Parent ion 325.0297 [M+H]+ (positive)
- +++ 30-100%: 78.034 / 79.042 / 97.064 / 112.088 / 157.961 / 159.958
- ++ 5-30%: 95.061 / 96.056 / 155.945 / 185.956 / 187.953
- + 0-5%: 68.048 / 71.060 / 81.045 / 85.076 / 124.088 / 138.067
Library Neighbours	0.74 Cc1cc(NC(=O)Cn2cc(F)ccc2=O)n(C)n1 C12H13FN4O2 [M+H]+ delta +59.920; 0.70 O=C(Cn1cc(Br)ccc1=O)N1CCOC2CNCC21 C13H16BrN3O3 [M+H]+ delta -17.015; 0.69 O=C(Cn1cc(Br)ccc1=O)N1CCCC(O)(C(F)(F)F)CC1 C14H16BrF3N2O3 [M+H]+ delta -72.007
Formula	C12H13BrN4O2
Groups	amide; pyridine; pyrazole; aryl bromide
Smiles	Cc1cc(NC(=O)Cn2cc(Br)ccc2=O)n(C)n1
Instrument	Bruker timsTOF Pro 2
Collision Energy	60 eV
Ccs	166.2
